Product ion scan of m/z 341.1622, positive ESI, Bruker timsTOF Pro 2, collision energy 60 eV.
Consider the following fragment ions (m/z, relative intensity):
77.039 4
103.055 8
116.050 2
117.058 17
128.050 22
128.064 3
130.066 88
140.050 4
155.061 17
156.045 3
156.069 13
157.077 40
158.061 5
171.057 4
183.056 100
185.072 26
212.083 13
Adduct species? [M+H]+
Monoisotopic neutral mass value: 340.1535
Determine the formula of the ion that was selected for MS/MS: C18H21N4O3+
Interpreted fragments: 185.072 C11H9N2O+; 183.056 C11H7N2O+; 157.077 C10H9N2+
The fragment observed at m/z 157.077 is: C10H9N2+
Neutral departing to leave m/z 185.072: C7H12N2O2
Which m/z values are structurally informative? 77.039 = phenyl
Formula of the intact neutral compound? C18H20N4O3
Note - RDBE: 11
Identify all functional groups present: amide; lactam; methoxy; benzene ring; pyrazole
Which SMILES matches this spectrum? COCC1CCN1C(=O)CN1Cc2c(cnn2-c2ccccc2)C1=O
Which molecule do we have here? 5-{2-[2-(methoxymethyl)azetidin-1-yl]-2-oxoethyl}-1-phenyl-1H,4H,5H,6H-pyrrolo[3,4-c]pyrazol-4-one
